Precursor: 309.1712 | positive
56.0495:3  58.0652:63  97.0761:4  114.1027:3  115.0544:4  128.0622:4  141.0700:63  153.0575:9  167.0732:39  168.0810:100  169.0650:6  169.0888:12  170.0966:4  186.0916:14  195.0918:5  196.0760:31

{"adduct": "[M+H]+", "formula": "C18H20N4O", "fragments": "168.0810 C12H10N+; 167.0732 C12H9N+; 58.0652 C3H8N+", "smiles": "CNC(C)Cc1noc(-c2ccc(-c3ccccc3)nc2C)n1", "instrument": "Orbitrap ID-X", "collision_energy": "60% (normalized)"}
